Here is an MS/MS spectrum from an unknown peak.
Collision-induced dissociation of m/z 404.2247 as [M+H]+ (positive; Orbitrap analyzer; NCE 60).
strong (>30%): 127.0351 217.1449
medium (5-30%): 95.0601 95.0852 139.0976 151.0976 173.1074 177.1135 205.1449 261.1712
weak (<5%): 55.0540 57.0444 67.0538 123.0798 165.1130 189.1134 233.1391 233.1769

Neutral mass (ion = [M+H]+): 404.2247 - 1.0073 = 403.2174 Da.
Got 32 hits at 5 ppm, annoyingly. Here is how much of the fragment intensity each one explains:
C17H34N5O2PS +0.8 ppm, 86%
C21H27F2N5O -2.3 ppm, 100%
C19H29N7OS +4.9 ppm, 86%
C21H27F2N5O explains m/z 127.0351 as C7H5F2+, a fragment for which C19H29N7OS has no subformula.
Most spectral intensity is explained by C21H27F2N5O; it sits at -2.3 ppm with RDBE 10.
Subformula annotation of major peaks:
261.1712 C14H21N4O+, loss of C7H7F2N
217.1449 C12H17N4+, loss of C9H11F2NO
151.0976 C7H11N4+, loss of C14H17F2NO
139.0976 C6H11N4+, loss of C15H17F2NO
127.0351 C7H5F2+, loss of C14H23N5O
Substructures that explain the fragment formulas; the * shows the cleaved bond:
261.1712 *C(=O)CCC1CCCN(c2cc(NCC)ncn2)C1
217.1449 *CC1CCCN(c2cc(NCC)ncn2)C1
139.0976 *N(*)c1cc(NCC)ncn1
127.0351 *Cc1cc(F)cc(F)c1
This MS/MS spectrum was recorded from CCNc1cc(N2CCCC(CCC(=O)NCc3cc(F)cc(F)c3)C2)ncn1, which has the formula C21H27F2N5O.
